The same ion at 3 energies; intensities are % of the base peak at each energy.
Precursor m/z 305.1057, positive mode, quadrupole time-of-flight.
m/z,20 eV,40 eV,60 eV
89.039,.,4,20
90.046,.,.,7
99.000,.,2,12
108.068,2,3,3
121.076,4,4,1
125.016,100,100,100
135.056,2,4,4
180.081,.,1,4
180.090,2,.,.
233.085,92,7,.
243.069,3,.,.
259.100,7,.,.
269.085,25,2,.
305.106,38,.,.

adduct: [M+H]+
fragments: 269.085 C16H14ClN2+, 233.085 C13H14ClN2+, 125.016 C7H6Cl+, 89.039 C7H5+
formula: C16H17ClN2O2
smiles: c1(NC(=O)C(C)O)ccccc1NCc1ccc(Cl)cc1
